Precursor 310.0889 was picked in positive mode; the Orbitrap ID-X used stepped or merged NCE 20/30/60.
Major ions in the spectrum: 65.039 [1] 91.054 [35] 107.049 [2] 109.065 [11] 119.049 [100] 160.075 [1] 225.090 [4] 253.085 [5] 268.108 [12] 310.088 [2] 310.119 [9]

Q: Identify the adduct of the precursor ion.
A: [M+H-H2O]+
Q: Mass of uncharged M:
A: 327.0929
Q: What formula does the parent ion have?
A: C18H16NO2S+
Q: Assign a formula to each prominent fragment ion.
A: 119.049 C8H7O+; 91.054 C7H7+
Q: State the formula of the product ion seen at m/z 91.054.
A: C7H7+
Q: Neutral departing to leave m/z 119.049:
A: C10H9NOS
Q: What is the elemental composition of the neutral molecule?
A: C18H17NO3S
Q: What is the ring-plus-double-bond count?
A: 11
Q: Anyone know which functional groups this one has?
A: amide; alcohol; benzene ring; furan; thiophene
Q: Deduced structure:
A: Cc1ccccc1C(=O)NCC(O)c1ccc(-c2ccsc2)o1
